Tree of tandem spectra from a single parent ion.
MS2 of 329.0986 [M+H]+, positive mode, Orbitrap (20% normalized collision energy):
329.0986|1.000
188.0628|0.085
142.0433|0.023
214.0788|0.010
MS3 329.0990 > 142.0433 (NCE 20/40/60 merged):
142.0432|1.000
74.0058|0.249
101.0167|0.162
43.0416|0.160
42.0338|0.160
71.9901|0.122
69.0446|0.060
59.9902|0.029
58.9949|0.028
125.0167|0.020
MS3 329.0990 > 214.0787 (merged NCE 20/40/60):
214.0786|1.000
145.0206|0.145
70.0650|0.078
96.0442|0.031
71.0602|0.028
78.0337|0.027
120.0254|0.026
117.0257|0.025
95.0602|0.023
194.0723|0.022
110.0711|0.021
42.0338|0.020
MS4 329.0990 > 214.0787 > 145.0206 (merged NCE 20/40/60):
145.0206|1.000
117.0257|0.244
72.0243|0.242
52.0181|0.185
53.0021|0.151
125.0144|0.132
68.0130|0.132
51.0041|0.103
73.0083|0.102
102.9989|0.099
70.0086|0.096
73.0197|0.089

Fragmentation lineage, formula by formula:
C12H15F2N6OS+ -(C7H7F2N3O)-> C5H8N3S+
C12H15F2N6OS+ -(C3H5N3S)-> C9H10F2N3O+ -(C4H7N)-> C5H3F2N2O+
1. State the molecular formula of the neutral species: C12H14F2N6OS
2. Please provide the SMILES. Cc1nsc(N2CCN(c3nc(C(F)F)cc(=O)[nH]3)CC2)n1
3. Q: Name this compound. 6-(difluoromethyl)-2-[4-(3-methyl-1,2,4-thiadiazol-5-yl)piperazin-1-yl]-3,4-dihydropyrimidin-4-one
